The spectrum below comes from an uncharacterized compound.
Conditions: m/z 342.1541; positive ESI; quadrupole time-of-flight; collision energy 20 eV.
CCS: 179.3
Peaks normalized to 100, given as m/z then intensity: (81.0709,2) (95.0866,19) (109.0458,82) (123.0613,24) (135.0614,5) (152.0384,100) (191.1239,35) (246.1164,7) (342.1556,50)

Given [M+H]+, one obtains M = 342.1541 - 1.0073 = 341.1468 Da.
Candidates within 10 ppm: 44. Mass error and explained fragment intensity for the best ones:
C17H22ClF2N3 -0.6 ppm, 100%
C15H18F3N5O +1.4 ppm, 100%
C17H24FNO3S +2.1 ppm, 100%
C18H17F2N5 +4.8 ppm, 100%
Fragments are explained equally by C17H24FNO3S and C18H17F2N5; identified formula C17H24FNO3S (+2.1 ppm, RDBE 6).
So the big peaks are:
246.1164 C11H20NO3S+, loss of C6H5F
191.1239 C13H16F+, loss of C4H9NO3S
152.0384 C4H10NO3S+, loss of C13H15F
135.0614 C9H8F+, loss of C8H17NO3S
123.0613 C8H8F+, loss of C9H17NO3S
109.0458 C7H6F+, loss of C10H19NO3S; fluorobenzyl
95.0866 C7H11+, loss of C10H14FNO3S
Substructures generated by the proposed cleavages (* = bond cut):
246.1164 *C1(CNC(=O)CS(=O)(=O)CC)CCCCC1
191.1239 *CC1(c2ccc(F)cc2)CCCCC1
152.0384 *NC(=O)CS(=O)(=O)CC
95.0866 *CC1(*)CCCCC1
So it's c1cc(F)ccc1C1(CNC(=O)CS(=O)(=O)CC)CCCCC1, which fits C17H24FNO3S.
